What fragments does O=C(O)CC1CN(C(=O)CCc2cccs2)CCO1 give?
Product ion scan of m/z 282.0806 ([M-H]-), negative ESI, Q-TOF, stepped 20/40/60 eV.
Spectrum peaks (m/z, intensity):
82.996 114 C4H3S-
109.012 23 C6H5S-
111.028 73 C6H7S-
144.067 111 C6H10NO3-
155.017 999
198.059 35 C9H12NO2S-
282.081 294 C13H16NO4S-
Ion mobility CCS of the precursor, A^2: 166.3
